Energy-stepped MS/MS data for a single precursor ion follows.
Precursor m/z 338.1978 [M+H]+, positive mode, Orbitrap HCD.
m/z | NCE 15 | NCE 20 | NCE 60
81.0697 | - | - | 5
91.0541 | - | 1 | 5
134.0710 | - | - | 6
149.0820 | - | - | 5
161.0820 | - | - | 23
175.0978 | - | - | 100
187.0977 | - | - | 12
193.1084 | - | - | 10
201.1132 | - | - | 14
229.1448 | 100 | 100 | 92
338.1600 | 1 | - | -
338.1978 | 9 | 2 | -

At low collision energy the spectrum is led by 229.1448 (C13H17N4+); at high energy, 175.0978 (C9H11N4+) takes over.
Question: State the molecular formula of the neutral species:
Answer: C19H23N5O
Question: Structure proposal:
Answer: Cc1cccc(OCC2CCCN(c3nc4cccnc4n3C)C2)n1
